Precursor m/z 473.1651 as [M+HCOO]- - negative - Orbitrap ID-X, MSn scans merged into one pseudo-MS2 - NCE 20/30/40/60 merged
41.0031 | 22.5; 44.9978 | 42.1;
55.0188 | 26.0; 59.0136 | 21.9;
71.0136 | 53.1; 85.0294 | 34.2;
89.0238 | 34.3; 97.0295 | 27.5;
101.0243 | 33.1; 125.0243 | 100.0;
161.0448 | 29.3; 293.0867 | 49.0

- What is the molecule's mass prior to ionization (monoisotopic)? 428.1682
- Formula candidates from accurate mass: C15H29ClN4O8 (-1.2 ppm), C14H24ClF3N8O2 (+1.4 ppm), C20H28O10 (-3.2 ppm); 92 CHNOPSFCl formulas within 5 ppm
- What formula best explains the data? C20H28O10
- Motif-indicating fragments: 59.0136 = acetate or sugar cross-ring ion
- Structure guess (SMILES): OCC1OC(OCC2OC(OCC=Cc3ccccc3)C(O)C(O)C2O)C(O)C1O
- Compound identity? Rosarin
- Which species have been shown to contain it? Rhodiola rosea, Rhodiola sachalinensis, Rhodiola crenulata, Juniperus phoenicea and others
